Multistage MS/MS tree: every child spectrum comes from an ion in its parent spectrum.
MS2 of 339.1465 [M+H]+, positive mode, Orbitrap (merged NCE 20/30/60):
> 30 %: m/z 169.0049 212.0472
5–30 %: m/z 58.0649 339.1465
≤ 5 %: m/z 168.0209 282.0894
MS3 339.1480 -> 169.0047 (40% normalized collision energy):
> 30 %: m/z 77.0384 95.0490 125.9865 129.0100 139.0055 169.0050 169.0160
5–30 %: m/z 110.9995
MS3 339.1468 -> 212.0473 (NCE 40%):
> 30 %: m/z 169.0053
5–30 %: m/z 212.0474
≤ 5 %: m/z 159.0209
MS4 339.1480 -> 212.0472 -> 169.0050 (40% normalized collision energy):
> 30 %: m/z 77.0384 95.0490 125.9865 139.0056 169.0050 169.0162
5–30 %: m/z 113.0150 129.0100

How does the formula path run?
C17H24ClN2O3+ -(C9H18N2O)-> C8H6ClO2+
C17H24ClN2O3+ -(C7H13NO)-> C10H11ClNO2+ -(C2H5N)-> C8H6ClO2+
FORMULA	C17H23ClN2O3
SMILES	CCN1CCC2(CC1)OCCN2C(=O)c1ccc(OC)c(Cl)c1
